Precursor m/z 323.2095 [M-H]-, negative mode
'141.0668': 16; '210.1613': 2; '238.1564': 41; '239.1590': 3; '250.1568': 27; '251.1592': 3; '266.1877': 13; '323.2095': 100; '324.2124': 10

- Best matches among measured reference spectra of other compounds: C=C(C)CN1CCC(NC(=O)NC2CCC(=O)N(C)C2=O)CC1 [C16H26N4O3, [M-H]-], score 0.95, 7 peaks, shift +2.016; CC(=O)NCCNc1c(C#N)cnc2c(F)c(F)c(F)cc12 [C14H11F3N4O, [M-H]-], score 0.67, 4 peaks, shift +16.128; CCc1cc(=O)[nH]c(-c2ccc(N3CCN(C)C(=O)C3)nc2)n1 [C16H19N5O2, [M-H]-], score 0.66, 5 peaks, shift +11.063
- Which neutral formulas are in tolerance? C9H28N10OS (-0.2 ppm), C16H28N4O3 (+2.0 ppm), C10H29N8O2P (+5.1 ppm); 16 CHNOPSFCl formulas within 10 ppm
- Empirical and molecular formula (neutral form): C16H28N4O3
- Main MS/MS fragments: 250.1568 C13H20N3O2-, 238.1564 C12H20N3O2-, 141.0668 C6H9N2O2-
- Groups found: imide, secondary amine, urea, piperidine
- Best-matching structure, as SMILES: CN1C(=O)CCC(NC(=O)NC2CC(C)(C)NC(C)(C)C2)C1=O
- Which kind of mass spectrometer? Bruker timsTOF Pro 2
- CE: stepped 20/40/60 eV
- Collision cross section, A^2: 187.2
